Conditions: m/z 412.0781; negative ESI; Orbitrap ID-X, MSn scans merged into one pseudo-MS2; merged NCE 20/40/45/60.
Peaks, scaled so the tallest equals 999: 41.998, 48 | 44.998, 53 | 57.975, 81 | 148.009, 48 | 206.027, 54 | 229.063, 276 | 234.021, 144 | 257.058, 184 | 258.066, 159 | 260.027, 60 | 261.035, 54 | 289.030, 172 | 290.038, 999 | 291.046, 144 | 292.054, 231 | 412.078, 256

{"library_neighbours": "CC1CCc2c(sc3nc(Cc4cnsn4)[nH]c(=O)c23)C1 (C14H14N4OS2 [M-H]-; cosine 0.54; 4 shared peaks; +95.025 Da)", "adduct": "[M-H]-", "candidate_formulas": "C12H26ClFNO7PS (+3.3 ppm), C20H19N3O3S2 (-3.4 ppm), C28H15NOS (-5.0 ppm); 112 CHNOPSFCl formulas within 5 ppm", "formula": "C20H19N3O3S2", "smiles": "CC(C)(C)S(=O)(=O)c1cc2c(Nc3ccc4scnc4c3)ccnc2cc1O"}
